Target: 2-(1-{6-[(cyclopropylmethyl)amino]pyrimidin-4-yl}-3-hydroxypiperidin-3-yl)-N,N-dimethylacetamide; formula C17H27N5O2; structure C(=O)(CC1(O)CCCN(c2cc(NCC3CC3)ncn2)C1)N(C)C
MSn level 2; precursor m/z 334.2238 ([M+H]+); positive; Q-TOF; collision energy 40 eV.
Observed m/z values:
over 30% at m/z 243.161; 247.156.
5 to 30% at m/z 177.114; 189.114; 193.109; 205.109; 243.124; 271.156; 316.215.
up to 5% at m/z 123.068; 152.108; 217.109; 219.125; 245.177; 262.167; 334.224.
